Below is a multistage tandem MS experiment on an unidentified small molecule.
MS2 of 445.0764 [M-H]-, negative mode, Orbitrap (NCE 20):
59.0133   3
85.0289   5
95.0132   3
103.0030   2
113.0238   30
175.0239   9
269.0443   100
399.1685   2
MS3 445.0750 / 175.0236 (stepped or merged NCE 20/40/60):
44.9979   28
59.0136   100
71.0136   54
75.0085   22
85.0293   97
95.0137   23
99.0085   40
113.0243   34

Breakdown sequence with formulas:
C21H17O11-, minus C15H10O5 gives C6H7O6-
Write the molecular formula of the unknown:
C21H18O11
What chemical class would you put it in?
Phenylpropanoids and polyketides > Flavonoids > Flavonoid glycosides
Predicted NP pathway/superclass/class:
Shikimates and Phenylpropanoids > Flavonoids
Identify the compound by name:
Baicalin
What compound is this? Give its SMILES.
O=C(O)C1OC(Oc2cc3oc(-c4ccccc4)cc(=O)c3c(O)c2O)C(O)C(O)C1O
What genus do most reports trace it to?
Scutellaria
